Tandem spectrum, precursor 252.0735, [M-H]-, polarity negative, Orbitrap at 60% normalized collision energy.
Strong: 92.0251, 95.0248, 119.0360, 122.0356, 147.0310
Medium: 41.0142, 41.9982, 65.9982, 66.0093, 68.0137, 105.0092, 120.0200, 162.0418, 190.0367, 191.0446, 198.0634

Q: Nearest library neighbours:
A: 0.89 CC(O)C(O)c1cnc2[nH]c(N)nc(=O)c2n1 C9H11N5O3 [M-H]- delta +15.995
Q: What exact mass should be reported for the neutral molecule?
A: 253.0811
Q: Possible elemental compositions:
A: C7H13F2N5OS (-0.4 ppm), C9H11N5O4 (-1.3 ppm), C8H15NO8 (+4.0 ppm), C10H12FN5S (+4.1 ppm); 7 CHNOPSFCl formulas within 5 ppm
Q: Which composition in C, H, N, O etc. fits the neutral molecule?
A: C9H11N5O4
Q: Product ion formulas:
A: 190.0367 C7H4N5O2-; 147.0310 C6H3N4O-; 119.0360 C5H3N4-
Q: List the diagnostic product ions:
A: 41.9982 = cyanate
Q: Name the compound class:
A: Organoheterocyclic compounds > Pteridines and derivatives > Pterins and derivatives
Q: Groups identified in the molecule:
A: alcohol; pyrimidine
Q: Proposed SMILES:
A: Nc1nc(=O)c2nc(C(O)C(O)CO)cnc2[nH]1
Q: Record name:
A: neopterin
